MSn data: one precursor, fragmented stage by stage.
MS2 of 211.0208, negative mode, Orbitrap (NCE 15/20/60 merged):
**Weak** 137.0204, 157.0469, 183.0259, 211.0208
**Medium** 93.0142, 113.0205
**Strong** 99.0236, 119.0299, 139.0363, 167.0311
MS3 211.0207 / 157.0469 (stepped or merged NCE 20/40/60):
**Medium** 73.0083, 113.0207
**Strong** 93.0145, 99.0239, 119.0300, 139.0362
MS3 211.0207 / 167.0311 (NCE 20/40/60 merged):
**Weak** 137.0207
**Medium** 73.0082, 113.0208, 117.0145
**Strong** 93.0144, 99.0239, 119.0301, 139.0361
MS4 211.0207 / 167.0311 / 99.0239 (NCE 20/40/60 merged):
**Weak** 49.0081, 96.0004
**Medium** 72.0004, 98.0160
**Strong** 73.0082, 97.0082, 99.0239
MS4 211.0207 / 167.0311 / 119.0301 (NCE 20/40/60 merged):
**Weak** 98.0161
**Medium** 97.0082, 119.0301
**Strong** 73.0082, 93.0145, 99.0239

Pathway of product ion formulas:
C10H5F2O3-, minus CO2 gives C9H5F2O-, minus CHFO gives C8H4F-
- Adduct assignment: [M-H]-
- Neutral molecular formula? C10H6F2O3
- Canonical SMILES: Cc1c(C(=O)O)oc2c(F)cc(F)cc12
